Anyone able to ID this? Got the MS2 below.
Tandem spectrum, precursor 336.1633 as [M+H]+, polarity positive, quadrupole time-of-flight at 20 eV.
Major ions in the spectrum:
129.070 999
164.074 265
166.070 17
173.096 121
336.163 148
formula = C18H25NO3S
smiles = CC1CN(C(=O)CC2CCc3ccccc3C2)CCS(=O)(=O)C1
